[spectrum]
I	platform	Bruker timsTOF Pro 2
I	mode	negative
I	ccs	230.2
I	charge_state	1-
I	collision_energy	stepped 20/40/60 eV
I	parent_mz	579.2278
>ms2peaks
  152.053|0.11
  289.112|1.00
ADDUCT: [2M-H]-
FORMULA: C14H15FN4O2
SMILES: Cc1cc(F)ccc1C(=O)NCCNC(=O)c1ccn[nH]1
